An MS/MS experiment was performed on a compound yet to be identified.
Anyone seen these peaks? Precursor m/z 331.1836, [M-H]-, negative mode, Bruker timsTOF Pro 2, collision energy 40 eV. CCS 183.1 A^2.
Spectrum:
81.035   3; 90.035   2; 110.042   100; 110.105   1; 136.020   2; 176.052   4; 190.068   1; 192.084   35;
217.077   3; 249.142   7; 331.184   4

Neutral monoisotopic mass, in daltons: 332.1900
Identify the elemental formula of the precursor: C19H24FN2O2-
Write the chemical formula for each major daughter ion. 249.142 C14H18FN2O-; 192.084 C11H11FNO-; 110.042 C6H5FN-
Which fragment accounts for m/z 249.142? C14H18FN2O-
Loss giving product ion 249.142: C5H6O
Which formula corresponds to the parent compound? C19H25FN2O2
How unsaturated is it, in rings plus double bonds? 8
Functional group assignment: amide, benzene ring, aryl fluoride
Compound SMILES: CC1CC1C(=O)Nc1ccc(F)cc1C(=O)NC1CCCCCC1
State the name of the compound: N-cycloheptyl-5-fluoro-2-(2-methylcyclopropaneamido)benzamide
